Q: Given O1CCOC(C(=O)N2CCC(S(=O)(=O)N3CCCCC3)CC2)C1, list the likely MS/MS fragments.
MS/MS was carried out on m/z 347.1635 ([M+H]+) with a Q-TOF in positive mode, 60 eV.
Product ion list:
weak (≤ 5 %)	126.092 [C7H12NO+]
medium (5–30 %)	82.065 [C5H8N+]	86.097 [C5H12N+]	98.097 [C6H12N+]	112.076 [C6H10NO+]	140.107 [C8H14NO+]
strong (> 30 %)	84.081 [C5H10N+]	87.044 [C4H7O2+]
